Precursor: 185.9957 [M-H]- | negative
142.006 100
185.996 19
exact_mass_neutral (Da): 187.0036
MolecularFormula: C7H6ClNO3
Which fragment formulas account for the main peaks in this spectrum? 142.006 C6H5ClNO-
Detected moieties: carboxylic acid; methoxy; pyridine; aryl chloride
Give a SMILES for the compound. COc1nccc(C(=O)O)c1Cl
Identity: 3-Chloro-2-methoxyisonicotinic acid
Instrument: Orbitrap ID-X
Which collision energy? merged NCE 15/20/60
